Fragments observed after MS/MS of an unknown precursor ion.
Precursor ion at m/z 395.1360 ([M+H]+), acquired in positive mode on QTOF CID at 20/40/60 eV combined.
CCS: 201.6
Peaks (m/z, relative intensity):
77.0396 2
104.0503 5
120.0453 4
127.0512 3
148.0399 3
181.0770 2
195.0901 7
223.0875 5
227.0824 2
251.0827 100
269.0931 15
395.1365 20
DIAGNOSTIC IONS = 77.0396 = phenyl
FORMULA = C20H18N4O5
SMILES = Cc1ccc(-c2nn(-c3ccccc3)cc2C(=O)OCC(=O)N2CCNC2=O)o1
NAME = 2-oxo-2-(2-oxoimidazolidin-1-yl)ethyl 3-(5-methylfuran-2-yl)-1-phenyl-1H-pyrazole-4-carboxylate
